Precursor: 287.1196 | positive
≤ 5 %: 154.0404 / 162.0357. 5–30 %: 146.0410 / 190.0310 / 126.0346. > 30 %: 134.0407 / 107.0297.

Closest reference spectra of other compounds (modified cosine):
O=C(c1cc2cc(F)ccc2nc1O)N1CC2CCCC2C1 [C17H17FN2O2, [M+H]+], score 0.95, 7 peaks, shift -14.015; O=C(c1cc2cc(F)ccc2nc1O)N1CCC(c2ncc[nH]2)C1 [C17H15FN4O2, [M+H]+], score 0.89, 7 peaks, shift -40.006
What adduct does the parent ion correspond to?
[M+H]+
Which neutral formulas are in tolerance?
C17H19O2P (+0.2 ppm), C16H15FN2O2 (+2.0 ppm), C11H21F2O4P (-7.8 ppm); 31 CHNOPSFCl formulas within 10 ppm
Which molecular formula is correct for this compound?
C16H15FN2O2
Substructures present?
amide; benzene ring; pyridine; pyrrolidine; aryl fluoride
Give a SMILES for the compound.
O=C(c1cc2cc(F)ccc2nc1O)N1CC2CCC2C1
MS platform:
Bruker timsTOF Pro 2
Which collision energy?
60 eV
Collision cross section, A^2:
163.4
